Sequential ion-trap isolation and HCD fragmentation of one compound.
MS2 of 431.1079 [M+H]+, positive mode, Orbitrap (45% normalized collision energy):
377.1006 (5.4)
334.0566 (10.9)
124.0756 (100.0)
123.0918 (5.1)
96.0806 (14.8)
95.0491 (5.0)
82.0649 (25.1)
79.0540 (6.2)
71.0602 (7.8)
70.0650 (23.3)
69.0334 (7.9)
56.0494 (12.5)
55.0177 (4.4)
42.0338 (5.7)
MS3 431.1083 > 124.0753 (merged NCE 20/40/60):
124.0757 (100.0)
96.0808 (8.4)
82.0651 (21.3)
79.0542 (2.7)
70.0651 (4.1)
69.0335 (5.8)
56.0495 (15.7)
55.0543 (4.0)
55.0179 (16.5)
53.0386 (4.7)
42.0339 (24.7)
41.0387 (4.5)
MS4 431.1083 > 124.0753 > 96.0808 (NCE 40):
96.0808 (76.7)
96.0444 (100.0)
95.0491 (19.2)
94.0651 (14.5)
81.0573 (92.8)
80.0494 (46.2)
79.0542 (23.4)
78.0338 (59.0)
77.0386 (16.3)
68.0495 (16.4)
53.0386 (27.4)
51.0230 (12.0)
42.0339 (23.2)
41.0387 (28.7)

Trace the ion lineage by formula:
C21H18ClF2N4O2+ -(C14H8ClF2N3O)-> C7H10NO+ -(CO)-> C6H10N+
Q: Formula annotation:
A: C21H17ClF2N4O2
Q: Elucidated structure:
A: C=CC(=O)N1CCN(c2ncnc3c(F)c(-c4c(O)cccc4F)c(Cl)cc23)CC1
